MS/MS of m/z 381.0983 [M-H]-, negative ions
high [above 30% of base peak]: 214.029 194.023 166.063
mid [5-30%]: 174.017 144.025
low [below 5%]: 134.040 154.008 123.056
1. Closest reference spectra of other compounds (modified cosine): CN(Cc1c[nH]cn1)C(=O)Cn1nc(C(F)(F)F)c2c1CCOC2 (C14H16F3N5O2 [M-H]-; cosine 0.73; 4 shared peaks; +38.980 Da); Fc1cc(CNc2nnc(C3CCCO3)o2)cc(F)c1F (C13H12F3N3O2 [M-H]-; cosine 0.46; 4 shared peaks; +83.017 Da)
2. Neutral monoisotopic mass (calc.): 382.1053
3. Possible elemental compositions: C17H14F4N4O2 (+0.8 ppm), C11H24FO11P (+4.1 ppm), C15H14N10OS (-4.4 ppm), C15H23ClO9 (+6.6 ppm); 156 CHNOPSFCl formulas within 10 ppm
4. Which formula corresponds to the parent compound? C17H14F4N4O2
5. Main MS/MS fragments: 214.029 C10H4F4N-, 166.063 C7H8N3O2-, 144.025 C9H3FN-
6. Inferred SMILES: O=C(NC(c1c[nH]c2cccc(F)c12)C(F)(F)F)c1cn2c(n1)COCC2
7. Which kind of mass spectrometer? Bruker timsTOF Pro 2
8. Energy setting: 40 eV
9. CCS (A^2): 187.4
